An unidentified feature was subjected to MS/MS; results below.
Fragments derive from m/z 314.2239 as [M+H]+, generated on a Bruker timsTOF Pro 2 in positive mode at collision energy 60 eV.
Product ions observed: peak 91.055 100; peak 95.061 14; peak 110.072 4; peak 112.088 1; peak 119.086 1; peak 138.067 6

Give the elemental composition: C19H27N3O. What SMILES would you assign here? CCC(CC(=O)Nc1c(C)nn(C(C)C)c1C)c1ccccc1.
